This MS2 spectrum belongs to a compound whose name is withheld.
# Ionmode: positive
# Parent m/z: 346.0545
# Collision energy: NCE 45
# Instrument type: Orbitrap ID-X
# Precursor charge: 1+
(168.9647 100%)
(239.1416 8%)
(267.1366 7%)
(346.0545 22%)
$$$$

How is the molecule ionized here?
[M+H]+
Give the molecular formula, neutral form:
C16H16BrN3O
Structure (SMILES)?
Cc1nc(C)c2c(n1)N(Cc1ccc(Br)cc1)C(=O)CC2
